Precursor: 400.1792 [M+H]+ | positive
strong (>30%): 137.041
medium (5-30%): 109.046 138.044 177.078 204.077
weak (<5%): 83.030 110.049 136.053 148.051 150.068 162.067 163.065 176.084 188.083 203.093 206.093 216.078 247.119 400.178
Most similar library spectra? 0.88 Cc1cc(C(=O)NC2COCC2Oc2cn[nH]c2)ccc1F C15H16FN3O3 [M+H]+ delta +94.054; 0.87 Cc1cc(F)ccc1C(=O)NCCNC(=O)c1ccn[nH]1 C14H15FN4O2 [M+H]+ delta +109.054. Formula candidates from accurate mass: C20H22FN5O3 (+3.1 ppm), C28H21N3 (-4.1 ppm), C18H21F4N5O (+9.3 ppm); 88 CHNOPSFCl formulas within 10 ppm. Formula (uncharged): C20H22FN5O3. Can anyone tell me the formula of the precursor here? C20H23FN5O3+. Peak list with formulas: 247.119 C12H15N4O2+; 137.041 C8H6FO+; 109.046 C7H6F+. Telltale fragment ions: 109.046 = fluorobenzyl. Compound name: 3-fluoro-2-methyl-N-[1-(4-{3-methyl-[1,2]oxazolo[5,4-d]pyrimidin-4-yl}morpholin-2-yl)ethyl]benzamide. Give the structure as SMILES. c1(C)c(F)cccc1C(=O)NC(C)C1CN(c2ncnc3onc(C)c23)CCO1. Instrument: Bruker timsTOF Pro 2. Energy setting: 40 eV. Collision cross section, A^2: 194.2.
